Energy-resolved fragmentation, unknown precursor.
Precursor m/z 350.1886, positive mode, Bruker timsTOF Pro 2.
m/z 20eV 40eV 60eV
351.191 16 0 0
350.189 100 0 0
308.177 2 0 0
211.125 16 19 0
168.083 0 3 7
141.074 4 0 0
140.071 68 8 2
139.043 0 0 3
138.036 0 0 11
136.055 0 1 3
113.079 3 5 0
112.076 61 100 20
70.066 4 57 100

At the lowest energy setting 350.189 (C18H25FN3O3+) is the base peak; at the highest, 70.066 (C4H8N+) is.
ADDUCT	[M+H]+
FORMULA	C18H24FN3O3
SMILES	COc1cc(F)ccc1N1CCN(C(=O)C2CCCN2C(C)=O)CC1
